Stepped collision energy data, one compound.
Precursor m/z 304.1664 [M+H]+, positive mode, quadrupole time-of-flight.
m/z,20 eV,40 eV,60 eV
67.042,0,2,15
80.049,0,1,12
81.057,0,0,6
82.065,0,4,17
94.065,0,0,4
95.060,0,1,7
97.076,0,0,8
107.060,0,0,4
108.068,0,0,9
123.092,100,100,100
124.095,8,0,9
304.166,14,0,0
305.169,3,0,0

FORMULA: C16H21N3O3
SMILES: Cc1n[nH]c(C)c1CCOC(=O)c1noc2c1CCCCC2
NAME: 2-(3,5-dimethyl-1H-pyrazol-4-yl)ethyl 4H,5H,6H,7H,8H-cyclohepta[d][1,2]oxazole-3-carboxylate
